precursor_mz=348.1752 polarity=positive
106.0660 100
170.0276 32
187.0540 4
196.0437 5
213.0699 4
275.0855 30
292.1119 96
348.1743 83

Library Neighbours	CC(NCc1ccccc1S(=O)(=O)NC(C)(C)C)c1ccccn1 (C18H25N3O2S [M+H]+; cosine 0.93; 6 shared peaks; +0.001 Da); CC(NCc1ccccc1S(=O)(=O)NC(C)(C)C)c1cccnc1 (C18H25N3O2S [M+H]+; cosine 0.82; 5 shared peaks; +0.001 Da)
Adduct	[M+H]+
Candidate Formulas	C9H27FN7O2PS (+3.1 ppm), C18H25N3O2S (+3.4 ppm), C15H23F2N3O4 (+6.5 ppm); 48 CHNOPSFCl formulas within 10 ppm
Formula	C18H25N3O2S
Neutral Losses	C4H8 (butene) to 292.1119
Rdbe	8
Groups	secondary amine; sulfonamide; benzene ring; pyridine
Smiles	CC(NCc1ccccc1S(=O)(=O)NC(C)(C)C)c1ccncc1
Instrument	Bruker timsTOF Pro 2
Collision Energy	20 eV
Ccs	184.1
